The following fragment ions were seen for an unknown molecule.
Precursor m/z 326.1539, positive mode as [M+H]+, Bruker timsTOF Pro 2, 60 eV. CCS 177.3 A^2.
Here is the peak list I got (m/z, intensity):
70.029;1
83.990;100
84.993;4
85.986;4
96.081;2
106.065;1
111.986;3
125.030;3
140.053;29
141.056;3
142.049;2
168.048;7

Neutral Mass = 325.1460
Precursor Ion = C15H24N3O3S+
Fragments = 168.048 C8H10NOS+; 140.053 C7H10NS+; 83.990 C3H2NS+
Formula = C15H23N3O3S
Rdbe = 6
Groups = amide, morpholine, thiazole
Smiles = CC(=O)NCC1CN(C(=O)c2cnc(C(C)(C)C)s2)CCO1
